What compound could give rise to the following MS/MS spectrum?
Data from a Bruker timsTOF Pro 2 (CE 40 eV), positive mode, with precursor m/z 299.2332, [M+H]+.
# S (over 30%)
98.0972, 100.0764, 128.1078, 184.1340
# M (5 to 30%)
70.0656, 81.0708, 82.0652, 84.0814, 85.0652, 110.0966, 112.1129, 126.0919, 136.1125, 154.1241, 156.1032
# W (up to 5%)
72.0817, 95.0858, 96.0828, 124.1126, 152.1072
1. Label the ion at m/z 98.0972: C6H12N+
2. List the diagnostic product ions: 100.0764 = methylene-morpholinium
3. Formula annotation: C16H30N2O3
4. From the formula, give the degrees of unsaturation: 3
5. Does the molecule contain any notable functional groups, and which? alcohol, secondary amine, tertiary amine, morpholine
6. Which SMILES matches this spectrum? CCOC1CC(NCC2(CO)COCC3(CCC3)N2C)C1
